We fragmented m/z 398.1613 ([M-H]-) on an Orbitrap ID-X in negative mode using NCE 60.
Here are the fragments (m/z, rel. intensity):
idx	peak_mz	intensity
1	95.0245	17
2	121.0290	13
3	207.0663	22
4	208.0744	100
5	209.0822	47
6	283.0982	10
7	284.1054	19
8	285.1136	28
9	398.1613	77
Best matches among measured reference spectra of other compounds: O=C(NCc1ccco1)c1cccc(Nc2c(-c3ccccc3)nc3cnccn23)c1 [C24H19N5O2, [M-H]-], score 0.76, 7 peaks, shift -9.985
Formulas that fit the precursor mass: C23H21N5O2 (-2.4 ppm), C10H25F4N7O3S (+2.5 ppm), C20H30FNO2S2 (-4.1 ppm); 47 CHNOPSFCl formulas within 5 ppm
Empirical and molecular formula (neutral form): C23H21N5O2
Report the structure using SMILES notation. O=C(c1cccc(Nc2c(-c3ccccc3)nc3cnccn23)c1)N1CCOCC1
Record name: N-[3-(MORPHOLINE-4-CARBONYL)PHENYL]-2-PHENYLIMIDAZO[1,2-A]PYRAZIN-3-AMINE
